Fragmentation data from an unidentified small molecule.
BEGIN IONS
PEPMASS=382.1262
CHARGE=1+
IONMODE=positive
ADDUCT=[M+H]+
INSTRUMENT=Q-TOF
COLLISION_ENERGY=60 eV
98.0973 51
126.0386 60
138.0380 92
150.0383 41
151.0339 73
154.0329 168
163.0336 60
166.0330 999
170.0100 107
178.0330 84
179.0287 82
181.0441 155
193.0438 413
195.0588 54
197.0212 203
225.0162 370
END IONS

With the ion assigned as [M+H]+, the free molecule has mass 382.1262 - 1.0073 = 381.1189.
With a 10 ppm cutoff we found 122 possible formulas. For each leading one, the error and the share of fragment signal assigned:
C12H26F2NO6PS +0.7 ppm, 100%
C14H24FN3O4S2 -0.8 ppm, 100%
C12H18F3N7O2S -1.5 ppm, 100%
C17H23N3O3S2 +2.2 ppm, 100%
Candidate C17H23N3O3S2 preferred (+2.2 ppm, RDBE 8); candidates such as C14H24FN3O4S2 achieve the same coverage only with more heteroatom kinds.
MS2 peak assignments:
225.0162 C9H9N2OS2+, loss of C8H15NO2
197.0212 C8H9N2S2+, loss of C9H15NO3
193.0438 C9H9N2OS+, loss of C8H15NO2S
181.0441 C8H9N2OS+, loss of C9H15NO2S
166.0330 C8H8NOS+, loss of C9H16N2O2S
154.0329 C7H8NOS+, loss of C10H16N2O2S
138.0380 C7H8NS+, loss of C10H16N2O3S
Structural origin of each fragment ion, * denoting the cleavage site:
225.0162 *SCc1nc2sc(C)c(C)c2c(=O)[nH]1
193.0438 *Cc1nc2sc(C)c(C)c2c(=O)[nH]1
181.0441 *c1nc2sc(C)c(C)c2c(=O)[nH]1
These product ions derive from Cc1sc2nc(CSCC(=O)N3CC(C)OC(C)C3)[nH]c(=O)c2c1C, molecular formula C17H23N3O3S2.
